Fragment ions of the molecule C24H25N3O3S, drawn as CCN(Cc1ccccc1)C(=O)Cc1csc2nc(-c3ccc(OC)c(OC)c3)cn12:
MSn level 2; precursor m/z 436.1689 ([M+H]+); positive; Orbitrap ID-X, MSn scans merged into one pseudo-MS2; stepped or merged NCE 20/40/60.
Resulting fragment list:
91.0540 / 999; 274.0770 / 990; 285.0329 / 849; 65.0385 / 537; 257.0379 / 533; 301.0641 / 369; 436.1699 / 362; 133.0520 / 342; 162.0548 / 234; 177.0783 / 217; 208.0427 / 189; 161.0470 / 159
